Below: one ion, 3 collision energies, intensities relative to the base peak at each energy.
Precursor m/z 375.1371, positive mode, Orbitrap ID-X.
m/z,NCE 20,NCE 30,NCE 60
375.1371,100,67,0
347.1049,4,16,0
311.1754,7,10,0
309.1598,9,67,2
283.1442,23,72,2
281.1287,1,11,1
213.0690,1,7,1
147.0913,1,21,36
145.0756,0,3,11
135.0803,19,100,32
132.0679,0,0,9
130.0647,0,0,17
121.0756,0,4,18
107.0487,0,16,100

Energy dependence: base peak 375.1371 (C19H23N2O4S+) at low CE -> 107.0487 (C7H7O+) at high CE.
1. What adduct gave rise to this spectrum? [M+H]+
2. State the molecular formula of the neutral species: C19H22N2O4S
3. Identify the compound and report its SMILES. CCOc1ccc(CC(=O)Nc2ccc(N3CCCS3(=O)=O)cc2)cc1
